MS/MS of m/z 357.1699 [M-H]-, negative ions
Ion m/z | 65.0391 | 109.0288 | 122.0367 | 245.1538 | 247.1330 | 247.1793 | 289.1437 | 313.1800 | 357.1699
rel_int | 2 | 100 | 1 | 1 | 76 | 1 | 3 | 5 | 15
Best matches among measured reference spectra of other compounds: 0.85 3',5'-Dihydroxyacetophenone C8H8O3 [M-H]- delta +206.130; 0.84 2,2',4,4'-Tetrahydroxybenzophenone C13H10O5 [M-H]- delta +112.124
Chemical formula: C21H26O5
Which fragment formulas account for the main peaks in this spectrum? 313.1800 C20H25O3-; 247.1330 C15H19O3-; 109.0288 C6H5O2-
Structure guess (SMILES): Oc1ccc(CCCCCCCCC(=O)c2c(O)cccc2O)cc1O
Name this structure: Malabaricone C
Has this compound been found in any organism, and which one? Myristica fragrans, Myristica malabarica, Myristica dactyloides and 3 more
Instrument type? Orbitrap ID-X
Energy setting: NCE 45
